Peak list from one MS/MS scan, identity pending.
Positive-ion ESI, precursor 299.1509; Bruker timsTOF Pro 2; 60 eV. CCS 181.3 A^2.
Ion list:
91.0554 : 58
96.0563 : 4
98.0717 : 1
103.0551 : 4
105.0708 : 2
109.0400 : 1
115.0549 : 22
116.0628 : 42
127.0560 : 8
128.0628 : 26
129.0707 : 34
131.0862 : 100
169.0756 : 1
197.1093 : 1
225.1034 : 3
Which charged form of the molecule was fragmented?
[M+H]+
Which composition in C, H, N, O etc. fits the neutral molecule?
C16H18N4O2
Structure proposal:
NC(=O)Cn1cc(NC(=O)Cc2ccc3c(c2)CCC3)cn1
